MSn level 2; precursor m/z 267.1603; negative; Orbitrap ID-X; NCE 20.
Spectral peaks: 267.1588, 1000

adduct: [M-H]-
candidate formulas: C15H24O4 (+0.4 ppm), C13H26F2OS (+1.2 ppm), C8H24N6O2S (-2.1 ppm), C10H25ClN4O2 (+3.6 ppm), C16H20N4 (-4.6 ppm); 7 CHNOPSFCl formulas within 5 ppm
formula: C15H24O4
class: Lipids and lipid-like molecules > Prenol lipids > Sesquiterpenoids
np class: Terpenoids / Sesquiterpenoids / Eudesmane sesquiterpenoids
smiles: C=C(C(=O)O)C1CCC2(C)CCC(O)C(C)(O)C2C1
name: 3alpha-hydroxyilicic acid
